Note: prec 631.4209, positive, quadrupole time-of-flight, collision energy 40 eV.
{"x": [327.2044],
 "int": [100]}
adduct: [2M+Na]+
neutral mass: 304.2151
formula: C18H28N2O2
fragments: 327.2044 C18H28N2NaO2+
